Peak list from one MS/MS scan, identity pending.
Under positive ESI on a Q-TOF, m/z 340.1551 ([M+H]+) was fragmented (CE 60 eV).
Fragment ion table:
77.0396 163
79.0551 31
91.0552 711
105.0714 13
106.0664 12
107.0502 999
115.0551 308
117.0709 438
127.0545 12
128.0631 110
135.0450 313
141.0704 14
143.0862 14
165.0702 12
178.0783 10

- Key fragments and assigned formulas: 135.0450 C8H7O2+, 117.0709 C9H9+, 115.0551 C9H7+, 107.0502 C7H7O+, 91.0552 C7H7+
- Can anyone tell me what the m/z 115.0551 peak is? C9H7+
- Marker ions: 91.0552 = benzyl/tropylium, 77.0396 = phenyl
- MolecularFormula: C20H21NO4
- Annotated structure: O=C(O)c1ccc(CNC(=O)C2CCC(Cc3ccccc3)O2)cc1
